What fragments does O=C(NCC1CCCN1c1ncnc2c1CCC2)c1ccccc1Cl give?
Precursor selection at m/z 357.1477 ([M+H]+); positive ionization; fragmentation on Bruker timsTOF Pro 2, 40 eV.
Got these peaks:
m/z: 136.088 138.996 148.088 161.096 174.103 202.134 357.148
rel. int.: 0.09 0.82 1.00 0.10 0.09 0.81 0.34
label: [C7H10N3+] [C7H4ClO+] - - [C10H12N3+] [C12H16N3+] [C19H22ClN4O+]
